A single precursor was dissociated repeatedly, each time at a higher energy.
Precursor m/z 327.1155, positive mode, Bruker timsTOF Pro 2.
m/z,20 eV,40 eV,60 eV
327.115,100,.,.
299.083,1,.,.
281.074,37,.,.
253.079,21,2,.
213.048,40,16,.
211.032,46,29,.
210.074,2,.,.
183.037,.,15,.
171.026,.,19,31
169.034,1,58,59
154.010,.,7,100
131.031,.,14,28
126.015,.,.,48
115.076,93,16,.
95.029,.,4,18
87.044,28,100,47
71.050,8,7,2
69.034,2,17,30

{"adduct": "[M+H]+", "formula": "C15H16F2N2O4", "smiles": "C1COCC1(OCC)c1nnc(-c2c(F)ccc(OC)c2F)o1"}
